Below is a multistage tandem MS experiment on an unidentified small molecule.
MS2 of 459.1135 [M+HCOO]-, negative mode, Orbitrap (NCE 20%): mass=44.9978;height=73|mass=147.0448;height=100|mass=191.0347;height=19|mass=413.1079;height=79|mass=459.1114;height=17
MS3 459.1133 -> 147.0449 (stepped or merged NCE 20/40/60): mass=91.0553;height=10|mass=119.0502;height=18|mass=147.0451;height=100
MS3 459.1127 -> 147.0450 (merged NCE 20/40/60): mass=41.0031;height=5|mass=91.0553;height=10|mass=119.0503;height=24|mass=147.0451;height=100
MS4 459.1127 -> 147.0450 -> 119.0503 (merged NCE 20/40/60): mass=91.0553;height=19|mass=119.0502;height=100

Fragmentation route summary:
C19H23O13- -(C10H16O11)-> C9H7O2- -(CO)-> C8H7O-
1. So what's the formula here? C18H22O11
2. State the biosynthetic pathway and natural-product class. Terpenoids; Monoterpenoids
3. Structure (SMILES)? CC(=O)OCC1=CC2OC(=O)C3=COC(OC4OC(CO)C(O)C(O)C4O)C1C32
4. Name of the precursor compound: Asperuloside
5. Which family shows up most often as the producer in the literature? Rubiaceae
